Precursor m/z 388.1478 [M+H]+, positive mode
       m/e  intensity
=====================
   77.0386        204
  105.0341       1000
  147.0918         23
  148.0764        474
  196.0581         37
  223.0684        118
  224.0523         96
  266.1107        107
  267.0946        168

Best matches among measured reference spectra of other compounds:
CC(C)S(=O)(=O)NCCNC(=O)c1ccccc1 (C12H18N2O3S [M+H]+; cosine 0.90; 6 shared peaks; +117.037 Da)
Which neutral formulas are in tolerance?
C11H22FN5O9 (+1.0 ppm), C20H19F2N3O3 (+2.8 ppm), C21H26NO2PS (-4.3 ppm), C16H28Cl2FNO4 (+6.7 ppm), C14H24ClF2N3O5 (+8.4 ppm); 108 CHNOPSFCl formulas within 10 ppm
Provide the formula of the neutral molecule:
C20H19F2N3O3
Precursor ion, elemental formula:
C20H20F2N3O3+
Formula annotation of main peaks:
267.0946 C13H13F2N2O2+; 266.1107 C13H14F2N3O+; 224.0523 C11H8F2NO2+; 223.0684 C11H9F2N2O+; 77.0386 C6H5+
Class-specific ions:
77.0386 = phenyl
Q: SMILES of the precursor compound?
O=C(NCCNC(=O)C1CCN(c2ccc(F)c(F)c2)C1=O)c1ccccc1
MS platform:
Bruker timsTOF Pro 2
CE:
40 eV
Collision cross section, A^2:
185.9
